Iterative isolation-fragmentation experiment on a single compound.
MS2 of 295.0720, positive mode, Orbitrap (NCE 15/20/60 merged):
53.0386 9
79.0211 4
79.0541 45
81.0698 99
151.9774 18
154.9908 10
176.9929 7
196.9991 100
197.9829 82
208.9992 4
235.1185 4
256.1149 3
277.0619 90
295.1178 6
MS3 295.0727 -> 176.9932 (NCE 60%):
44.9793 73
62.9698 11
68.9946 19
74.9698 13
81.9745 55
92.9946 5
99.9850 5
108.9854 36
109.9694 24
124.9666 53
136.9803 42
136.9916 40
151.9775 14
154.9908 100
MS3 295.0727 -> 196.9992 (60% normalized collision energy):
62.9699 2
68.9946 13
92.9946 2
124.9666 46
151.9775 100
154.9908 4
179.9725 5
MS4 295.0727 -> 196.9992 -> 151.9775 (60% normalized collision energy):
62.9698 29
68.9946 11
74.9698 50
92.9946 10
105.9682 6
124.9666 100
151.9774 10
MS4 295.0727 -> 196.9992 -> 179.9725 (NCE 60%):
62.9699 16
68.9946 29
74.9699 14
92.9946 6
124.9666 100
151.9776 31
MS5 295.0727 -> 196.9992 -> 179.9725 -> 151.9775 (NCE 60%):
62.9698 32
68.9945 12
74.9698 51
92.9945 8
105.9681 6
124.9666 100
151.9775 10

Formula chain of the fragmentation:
C11H14F3N2O2S+ -(C6H11FO)-> C5H3F2N2OS+
C11H14F3N2O2S+ -(C6H10O)-> C5H4F3N2OS+ -(CH3NO)-> C4HF3NS+
C11H14F3N2O2S+ -(C6H10O)-> C5H4F3N2OS+ -(H3N)-> C5HF3NOS+ -(CO)-> C4HF3NS+
Q: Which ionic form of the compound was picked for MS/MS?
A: [M+H]+
Q: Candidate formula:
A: C11H13F3N2O2S
Q: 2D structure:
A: O=C(NCC1(O)CCCC1)c1ncsc1C(F)(F)F
Q: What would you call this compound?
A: N-[(1-hydroxycyclopentyl)methyl]-5-(trifluoromethyl)-1,3-thiazole-4-carboxamide
